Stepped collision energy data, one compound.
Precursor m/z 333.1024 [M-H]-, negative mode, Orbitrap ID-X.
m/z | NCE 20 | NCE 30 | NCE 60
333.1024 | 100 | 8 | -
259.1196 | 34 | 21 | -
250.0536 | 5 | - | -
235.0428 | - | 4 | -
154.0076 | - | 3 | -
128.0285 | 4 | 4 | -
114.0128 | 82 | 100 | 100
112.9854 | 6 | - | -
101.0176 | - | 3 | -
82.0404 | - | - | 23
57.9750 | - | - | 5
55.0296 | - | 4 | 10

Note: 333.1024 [C15H17N4O3S-] is the top peak at low CE, replaced by 114.0128 [C3H4N3S-] once the energy is high.
Fragments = 114.0128 C3H4N3S-; 82.0404 C3H4N3-
Formula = C15H18N4O3S
Smiles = c1ccc(C(=O)OC(C)C)cc1NC(=O)CSc1nncn1C
Name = isopropyl 3-({[(4-methyl-4H-1,2,4-triazol-3-yl)sulfanyl]acetyl}amino)benzoate
